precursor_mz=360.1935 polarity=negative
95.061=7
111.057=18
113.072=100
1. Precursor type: [M+HCOO]-
2. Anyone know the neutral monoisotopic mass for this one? 315.1947
3. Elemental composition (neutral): C18H25N3O2
4. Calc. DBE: 8
5. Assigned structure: C1CC1NC(=O)CNC(=O)NCC1(Cc2ccccc2)CCC1
6. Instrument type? Bruker timsTOF Pro 2
7. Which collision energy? 40 eV
8. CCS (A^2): 190.5
